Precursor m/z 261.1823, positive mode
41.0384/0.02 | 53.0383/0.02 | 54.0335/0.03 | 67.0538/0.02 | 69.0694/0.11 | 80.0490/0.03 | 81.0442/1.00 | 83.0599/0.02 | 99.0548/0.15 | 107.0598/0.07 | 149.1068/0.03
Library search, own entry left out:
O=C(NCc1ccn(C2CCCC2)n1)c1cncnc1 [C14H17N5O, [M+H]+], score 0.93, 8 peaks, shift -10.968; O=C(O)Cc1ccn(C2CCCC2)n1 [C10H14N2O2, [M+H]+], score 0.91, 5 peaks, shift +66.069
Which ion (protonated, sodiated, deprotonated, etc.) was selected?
[M+H]+
Give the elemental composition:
C13H20N6
For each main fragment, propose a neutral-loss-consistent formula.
149.1068 C9H13N2+, 107.0598 C6H7N2+, 81.0442 C4H5N2+, 69.0694 C5H9+
Structural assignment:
CNCc1cn(Cc2ccn(C3CCCC3)n2)nn1
Instrument:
Orbitrap ID-X
Which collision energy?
NCE 60%
